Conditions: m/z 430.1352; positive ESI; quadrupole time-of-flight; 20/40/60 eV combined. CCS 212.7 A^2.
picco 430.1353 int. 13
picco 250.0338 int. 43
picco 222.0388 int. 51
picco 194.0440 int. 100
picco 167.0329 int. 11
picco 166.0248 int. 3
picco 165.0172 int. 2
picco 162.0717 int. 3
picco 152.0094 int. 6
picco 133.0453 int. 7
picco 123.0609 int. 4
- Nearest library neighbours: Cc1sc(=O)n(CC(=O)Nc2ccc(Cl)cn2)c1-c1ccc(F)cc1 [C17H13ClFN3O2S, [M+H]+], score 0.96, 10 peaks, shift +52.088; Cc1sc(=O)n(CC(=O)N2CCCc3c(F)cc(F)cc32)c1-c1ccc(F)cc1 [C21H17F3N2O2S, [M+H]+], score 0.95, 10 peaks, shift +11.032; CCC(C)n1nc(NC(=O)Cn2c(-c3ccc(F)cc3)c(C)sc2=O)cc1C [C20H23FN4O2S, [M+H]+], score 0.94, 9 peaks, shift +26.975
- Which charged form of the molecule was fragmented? [M+H]+
- Exact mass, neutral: 429.1271
- What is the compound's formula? C20H20FN5O3S
- Assign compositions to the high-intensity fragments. 250.0338 C12H9FNO2S+; 222.0388 C11H9FNOS+; 194.0440 C10H9FNS+
- Inferred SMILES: O=C(Cn1c(-c2ccc(F)cc2)c(C)sc1=O)Nc1cnn(CC(=O)NC2CC2)c1
